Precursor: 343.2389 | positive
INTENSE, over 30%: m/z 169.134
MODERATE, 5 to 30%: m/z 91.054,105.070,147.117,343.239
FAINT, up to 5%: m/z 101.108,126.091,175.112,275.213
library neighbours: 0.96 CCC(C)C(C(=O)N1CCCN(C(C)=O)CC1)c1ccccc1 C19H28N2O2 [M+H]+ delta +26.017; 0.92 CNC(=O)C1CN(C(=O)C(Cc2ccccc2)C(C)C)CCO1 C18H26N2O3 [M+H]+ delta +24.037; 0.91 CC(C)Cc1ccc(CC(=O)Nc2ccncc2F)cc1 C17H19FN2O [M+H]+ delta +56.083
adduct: [M+H]+
candidate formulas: C21H30N2O2 (+2.6 ppm), C20H35ClO2 (-2.7 ppm), C16H30F4N2O (+6.4 ppm), C10H30N8O5 (-6.7 ppm); 21 CHNOPSFCl formulas within 10 ppm
formula: C21H30N2O2
fragments: 169.134 C9H17N2O+; 147.117 C11H15+; 105.070 C8H9+; 91.054 C7H7+
smiles: c1ccc(CC(C(=O)N2CCCN(C(=O)C3CC3)CC2)C(C)C)cc1
instrument: Bruker timsTOF Pro 2
collision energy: 20 eV
ccs: 177.0
